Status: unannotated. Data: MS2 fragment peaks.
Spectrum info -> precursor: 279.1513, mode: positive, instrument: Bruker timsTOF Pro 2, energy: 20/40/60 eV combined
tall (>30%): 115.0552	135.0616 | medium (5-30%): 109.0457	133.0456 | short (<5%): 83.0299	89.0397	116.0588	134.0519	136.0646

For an [M+H]+ ion, the uncharged species has mass 279.1513 - 1.0073 = 278.1440 Da.
15 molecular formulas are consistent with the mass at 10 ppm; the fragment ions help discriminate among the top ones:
C15H19FN2O2 +3.5 ppm, 100%
C15H22N2OS -4.5 ppm, 99%
C8H16F2N8O +9.0 ppm, 99%
The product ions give C15H19FN2O2 and C15H22N2OS the same support; formula: C15H19FN2O2 (+3.5 ppm, RDBE 7).
Going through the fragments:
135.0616 C9H8F+, loss of C6H12N2O2
133.0456 C9H6F+, loss of C6H14N2O2
109.0457 C7H6F+, loss of C8H14N2O2; fluorobenzyl
For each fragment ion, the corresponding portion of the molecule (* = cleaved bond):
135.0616 *CC=Cc1ccc(F)cc1
133.0456 *CC=Cc1ccc(F)cc1
Verdict: CC1OCCN(CC=Cc2ccc(F)cc2)C1C(N)=O (formula C15H19FN2O2).
